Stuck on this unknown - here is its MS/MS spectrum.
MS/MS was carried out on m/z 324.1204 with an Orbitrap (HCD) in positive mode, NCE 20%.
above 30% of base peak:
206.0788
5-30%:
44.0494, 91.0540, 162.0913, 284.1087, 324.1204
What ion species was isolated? [M+H]+. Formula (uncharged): C17H16F3NO2. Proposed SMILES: O=C(Cc1ccccc1)NCCOc1cccc(C(F)(F)F)c1.
